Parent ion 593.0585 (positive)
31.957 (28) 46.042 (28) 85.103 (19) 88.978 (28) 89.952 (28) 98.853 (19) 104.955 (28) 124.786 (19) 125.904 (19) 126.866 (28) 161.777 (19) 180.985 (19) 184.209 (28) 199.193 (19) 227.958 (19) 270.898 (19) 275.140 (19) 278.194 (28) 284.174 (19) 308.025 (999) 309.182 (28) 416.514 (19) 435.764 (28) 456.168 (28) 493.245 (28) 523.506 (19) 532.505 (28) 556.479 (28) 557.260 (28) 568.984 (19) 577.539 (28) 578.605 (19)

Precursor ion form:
[2M+Na]+
Neutral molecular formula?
C11H12ClN3O2S
Can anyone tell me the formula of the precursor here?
C22H24Cl2N6NaO4S2+
SMILES:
COc1ccc(Cl)cc1Cn1cnnc1S(C)=O
Which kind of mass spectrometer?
Bruker timsTOF Pro 2
Energy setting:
40 eV
Collision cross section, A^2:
272.2
